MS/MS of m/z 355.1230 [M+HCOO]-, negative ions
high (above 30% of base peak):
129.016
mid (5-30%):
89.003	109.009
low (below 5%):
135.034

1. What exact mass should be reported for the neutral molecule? 310.1241
2. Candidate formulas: C9H22N6O2S2 (+0.7 ppm), C14H16F2N4O2 (+2.1 ppm), C18H24Cl2 (-2.3 ppm), C17H23FS2 (+7.3 ppm); 36 CHNOPSFCl formulas within 10 ppm
3. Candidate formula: C14H16F2N4O2
4. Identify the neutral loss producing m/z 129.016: C9H14N4O3
5. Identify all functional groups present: urea, benzene ring, imidazole, aryl fluoride
6. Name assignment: 1-[2-(2,4-difluorophenoxy)ethyl]-3-[2-(1H-imidazol-1-yl)ethyl]urea
7. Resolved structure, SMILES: O=C(NCCOc1ccc(F)cc1F)NCCn1ccnc1
8. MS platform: Bruker timsTOF Pro 2
9. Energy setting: 60 eV
10. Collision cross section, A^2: 183.7
